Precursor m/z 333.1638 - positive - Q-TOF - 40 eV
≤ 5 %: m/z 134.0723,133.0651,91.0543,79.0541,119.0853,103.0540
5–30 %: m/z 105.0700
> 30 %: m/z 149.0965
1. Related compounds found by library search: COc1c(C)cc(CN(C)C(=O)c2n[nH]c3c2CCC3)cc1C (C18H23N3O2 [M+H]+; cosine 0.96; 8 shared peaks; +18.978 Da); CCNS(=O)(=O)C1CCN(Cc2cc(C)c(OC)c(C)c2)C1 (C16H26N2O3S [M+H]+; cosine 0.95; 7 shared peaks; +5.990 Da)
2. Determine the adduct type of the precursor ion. [M+H]+
3. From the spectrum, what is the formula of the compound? C18H24N2O2S
4. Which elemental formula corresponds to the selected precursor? C18H25N2O2S+
5. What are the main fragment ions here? 149.0965 C10H13O+; 134.0723 C9H10O+; 133.0651 C9H9O+; 105.0700 C8H9+
6. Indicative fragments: 91.0543 = benzyl/tropylium
7. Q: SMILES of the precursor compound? CCc1nc(CC(=O)N(C)Cc2cc(C)c(OC)c(C)c2)cs1
